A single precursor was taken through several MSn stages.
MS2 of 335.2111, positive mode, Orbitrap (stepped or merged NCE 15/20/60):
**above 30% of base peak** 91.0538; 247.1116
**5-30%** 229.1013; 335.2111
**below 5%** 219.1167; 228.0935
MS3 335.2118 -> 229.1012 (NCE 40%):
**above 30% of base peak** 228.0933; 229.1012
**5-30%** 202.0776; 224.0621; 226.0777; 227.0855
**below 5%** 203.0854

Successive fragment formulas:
C22H27N2O+ -(C4H14N2O)-> C18H13+
ADDUCT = [M+H]+
FORMULA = C22H26N2O
SMILES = CN(C)CCNCc1c(OCc2ccccc2)ccc2ccccc12
